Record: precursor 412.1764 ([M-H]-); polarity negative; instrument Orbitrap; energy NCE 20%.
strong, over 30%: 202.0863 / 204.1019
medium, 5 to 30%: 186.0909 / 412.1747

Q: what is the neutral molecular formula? C23H27NO6
The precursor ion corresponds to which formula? C23H26NO6-
Any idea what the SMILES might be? COc1ccccc1C1(C(=O)NCCC(O)c2ccc3c(c2)OCO3)CCOCC1
